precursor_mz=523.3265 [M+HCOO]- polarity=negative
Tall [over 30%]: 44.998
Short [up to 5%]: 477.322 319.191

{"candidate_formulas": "C28H46O6 (-2.4 ppm), C26H45F3O4 (+2.7 ppm), C29H50OS2 (-4.2 ppm); 25 CHNOPSFCl formulas within 5 ppm", "formula": "C28H46O6", "fragments": "477.322 C28H45O6-", "groups": "ketone; alcohol; steroid-type tetracycle", "smiles": "CC(C)C(C)CC(O)C(C)(O)C1CCC2(O)C3=CC(=O)C4CC(O)C(O)CC4(C)C3CCC12C", "main_genus": "Polyporus", "instrument": "Orbitrap ID-X", "collision_energy": "NCE 30%"}
